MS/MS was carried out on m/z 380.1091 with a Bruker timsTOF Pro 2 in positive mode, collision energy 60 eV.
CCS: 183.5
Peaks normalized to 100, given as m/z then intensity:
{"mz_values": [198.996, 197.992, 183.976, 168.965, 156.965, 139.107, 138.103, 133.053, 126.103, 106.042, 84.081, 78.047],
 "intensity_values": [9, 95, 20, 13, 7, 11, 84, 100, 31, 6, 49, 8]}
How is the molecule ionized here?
[M+H]+
So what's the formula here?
C16H22BrN5O
The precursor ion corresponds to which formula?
C16H23BrN5O+
Fragment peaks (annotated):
197.992 C8H9BrN+; 183.976 C7H7BrN+; 168.965 C7H6Br+; 156.965 C6H6Br+; 138.103 C7H12N3+; 126.103 C6H12N3+; 106.042 C5H4N3+; 78.047 C6H6+
What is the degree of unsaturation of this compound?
8
Can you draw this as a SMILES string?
CN(Cc1n[nH]c(C(C)(C)C)n1)C(C(N)=O)c1cccc(Br)c1
